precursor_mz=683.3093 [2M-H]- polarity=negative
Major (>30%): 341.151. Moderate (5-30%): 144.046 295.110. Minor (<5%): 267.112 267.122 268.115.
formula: C19H22N2O4
fragments: 341.151 C19H21N2O4-; 295.110 C17H15N2O3-; 144.046 C9H6NO-
smiles: CCOC(=O)C1(NC(=O)c2cc3ccccc3c(=O)[nH]2)CCCCC1
instrument: Bruker timsTOF Pro 2
collision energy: 20/40/60 eV combined
ccs: 254.0
